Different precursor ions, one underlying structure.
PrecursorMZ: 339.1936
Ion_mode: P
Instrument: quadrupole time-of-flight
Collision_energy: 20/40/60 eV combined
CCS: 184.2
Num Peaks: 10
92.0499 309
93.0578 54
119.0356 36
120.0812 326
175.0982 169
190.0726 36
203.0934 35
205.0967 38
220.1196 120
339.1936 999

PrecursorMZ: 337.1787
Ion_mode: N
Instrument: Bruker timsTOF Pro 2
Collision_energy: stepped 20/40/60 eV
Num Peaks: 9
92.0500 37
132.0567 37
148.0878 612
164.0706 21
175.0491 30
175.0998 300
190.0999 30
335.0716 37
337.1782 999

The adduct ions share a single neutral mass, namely 338.1863 from 339.1936 as [M+H]+, 338.1860 from 337.1787 as [M-H]-.
What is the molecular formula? C18H22N6O
Fragmentation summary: from the [M+H]+ precursor, 220.1196 C10H14N5O+, 175.0982 C9H11N4+, 120.0812 C8H10N+, 93.0578 C6H7N+, 92.0499 C6H6N+
Best-matching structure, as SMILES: CC(Cc1cccnc1)NC(=O)c1cc(C(C)(C)C)n2ncnc2n1
